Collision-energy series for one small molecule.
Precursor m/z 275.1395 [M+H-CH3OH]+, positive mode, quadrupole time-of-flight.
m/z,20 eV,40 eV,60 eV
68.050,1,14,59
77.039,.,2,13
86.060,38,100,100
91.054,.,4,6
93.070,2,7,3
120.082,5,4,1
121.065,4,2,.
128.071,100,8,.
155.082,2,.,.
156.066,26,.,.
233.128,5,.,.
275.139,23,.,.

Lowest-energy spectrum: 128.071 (C6H10NO2+) on top. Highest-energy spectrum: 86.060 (C4H8NO+) on top.
fragments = 156.066 C7H10NO3+, 128.071 C6H10NO2+, 86.060 C4H8NO+, 77.039 C6H5+, 68.050 C4H6N+
formula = C16H22N2O4
smiles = COCc1ccccc1CNC(=O)C1CC(O)CN1C(C)=O
